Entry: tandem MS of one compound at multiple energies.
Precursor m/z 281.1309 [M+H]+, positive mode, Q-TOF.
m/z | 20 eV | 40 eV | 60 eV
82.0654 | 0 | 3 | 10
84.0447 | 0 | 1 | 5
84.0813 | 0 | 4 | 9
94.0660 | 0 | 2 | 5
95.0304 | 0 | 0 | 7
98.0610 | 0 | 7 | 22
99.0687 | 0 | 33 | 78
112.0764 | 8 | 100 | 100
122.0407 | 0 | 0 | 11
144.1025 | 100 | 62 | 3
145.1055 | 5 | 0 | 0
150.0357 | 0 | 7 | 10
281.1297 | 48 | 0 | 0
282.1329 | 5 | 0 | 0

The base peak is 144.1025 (C7H14NO2+) when the collision energy is low and 112.0764 (C6H10NO+) when it is high.
Fragments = 144.1025 C7H14NO2+, 122.0407 C7H5FN+, 112.0764 C6H10NO+, 99.0687 C5H9NO+, 98.0610 C5H8NO+, 82.0654 C5H8N+
Formula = C14H17FN2O3
Smiles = C(c1nc2ccc(F)cc2o1)N1CCOC(COC)C1
